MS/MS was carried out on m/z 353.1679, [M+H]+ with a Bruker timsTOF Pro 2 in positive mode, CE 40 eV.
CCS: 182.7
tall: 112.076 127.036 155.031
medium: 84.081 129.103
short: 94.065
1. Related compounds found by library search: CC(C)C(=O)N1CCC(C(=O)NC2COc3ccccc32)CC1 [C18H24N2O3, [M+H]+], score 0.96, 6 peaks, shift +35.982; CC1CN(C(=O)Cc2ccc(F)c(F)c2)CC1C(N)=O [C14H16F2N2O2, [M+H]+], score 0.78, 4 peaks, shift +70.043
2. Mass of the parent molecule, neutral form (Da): 352.1598
3. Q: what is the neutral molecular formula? C18H22F2N2O3
4. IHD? 8
5. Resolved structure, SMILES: CCCC(=O)N1CCC(C(=O)NC2COc3cc(F)cc(F)c32)CC1
